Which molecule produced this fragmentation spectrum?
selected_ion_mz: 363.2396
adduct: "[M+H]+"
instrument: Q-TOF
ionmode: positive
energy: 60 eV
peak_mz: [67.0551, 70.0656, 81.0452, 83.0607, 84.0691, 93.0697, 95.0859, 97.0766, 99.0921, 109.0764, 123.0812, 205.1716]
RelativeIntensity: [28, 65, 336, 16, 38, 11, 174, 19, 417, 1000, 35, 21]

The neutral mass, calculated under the [M+H]+ assumption, is 363.2396 - 1.0073 = 362.2323 Da.
formula_candidates=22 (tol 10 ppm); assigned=C19H30N4O3; error=+1.5 ppm; rdbe=7
What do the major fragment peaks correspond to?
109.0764 C6H9N2+, loss of C13H22N2O3
99.0921 C5H11N2+, loss of C14H20N2O3
95.0859 C7H11+, loss of C12H20N4O3
81.0452 C4H5N2+, loss of C15H26N2O3
70.0656 C4H8N+, loss of C15H23N3O3
Assigned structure CCn1ccnc1CN1CCN(C(=O)C2(C(=O)O)CCCCCC2)CC1; molecular formula C19H30N4O3.
